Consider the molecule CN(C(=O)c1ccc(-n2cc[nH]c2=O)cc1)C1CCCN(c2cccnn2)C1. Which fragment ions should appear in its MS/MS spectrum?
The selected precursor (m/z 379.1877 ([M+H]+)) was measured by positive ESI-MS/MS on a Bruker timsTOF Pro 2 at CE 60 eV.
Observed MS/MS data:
intense (30-100%):
116.0500	131.0611	159.0560	187.0506
moderate (5-30%):
89.0393	104.0499	108.0561	117.0574	132.0452	134.0719	162.1035
faint (0-5%):
120.0563
Ion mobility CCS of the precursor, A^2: 184.1
